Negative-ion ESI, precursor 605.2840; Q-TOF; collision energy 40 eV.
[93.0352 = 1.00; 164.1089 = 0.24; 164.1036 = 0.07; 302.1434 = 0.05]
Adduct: [2M-H]-
Formula: C17H21NO4
Precursor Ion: C34H41N2O8-
Fragments: 164.1089 C10H14NO-, 93.0352 C6H5O-
Smiles: c1ccc(OCC(C)(NC(=O)C2CC2C2CC2)C(=O)O)cc1
Name: 2-({[1,1'-bi(cyclopropane)]-2-yl}formamido)-2-methyl-3-phenoxypropanoic acid
